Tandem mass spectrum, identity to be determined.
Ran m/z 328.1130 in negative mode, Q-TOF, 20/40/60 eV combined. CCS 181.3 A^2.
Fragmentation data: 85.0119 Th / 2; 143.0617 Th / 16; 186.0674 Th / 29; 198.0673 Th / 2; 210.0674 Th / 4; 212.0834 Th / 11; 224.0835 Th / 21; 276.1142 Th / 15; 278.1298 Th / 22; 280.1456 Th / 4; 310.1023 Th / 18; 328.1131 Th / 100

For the [M-H]- case the neutral comes to 328.1130 + 1.0073 = 329.1203 Da.
A 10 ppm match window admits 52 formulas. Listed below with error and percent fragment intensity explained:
C9H21ClFN7OS +0.6 ppm, 87%
C8H21FN7O2PS +1.1 ppm, 100%
C17H19N3O2S +1.5 ppm, 100%
C9H23N5O4S2 +3.4 ppm, 66%
Tie-break: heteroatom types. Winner C17H19N3O2S (+1.5 ppm, RDBE 10); runner-up C8H21FN7O2PS needs more element kinds.
Main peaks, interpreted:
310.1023 C17H16N3OS-, loss of water (H2O)
278.1298 C17H16N3O-, loss of H2OS
224.0835 C13H10N3O-, loss of C4H8OS
186.0674 C10H8N3O-, loss of C7H10OS
143.0617 C9H7N2-, loss of C8H11NO2S
The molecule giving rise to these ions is O=C(c1cc(-c2ccccc2)[nH]n1)N1CCC2CCC(C1)S2=O (C17H19N3O2S).
